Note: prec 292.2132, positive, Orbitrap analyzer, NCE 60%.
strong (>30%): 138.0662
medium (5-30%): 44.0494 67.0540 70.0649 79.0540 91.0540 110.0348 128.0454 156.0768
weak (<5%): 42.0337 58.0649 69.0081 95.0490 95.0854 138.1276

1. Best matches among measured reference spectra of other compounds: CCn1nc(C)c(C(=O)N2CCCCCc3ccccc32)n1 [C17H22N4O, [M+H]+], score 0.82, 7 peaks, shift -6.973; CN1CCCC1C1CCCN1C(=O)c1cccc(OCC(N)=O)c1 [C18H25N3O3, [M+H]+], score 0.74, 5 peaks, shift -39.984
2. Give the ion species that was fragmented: [M+H]+
3. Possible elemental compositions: C15H25N5O (0.0 ppm), C15H33NS2 (+1.7 ppm), C12H26FN5O2 (-3.9 ppm), C14H29NO5 (+4.6 ppm)
4. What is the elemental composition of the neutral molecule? C15H25N5O
5. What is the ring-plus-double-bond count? 6
6. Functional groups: amide; tertiary amine; piperidine; pyrrolidine
7. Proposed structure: C(C)n1nc(C)c(C(=O)N2CCC3(CCCN3C)CC2)n1
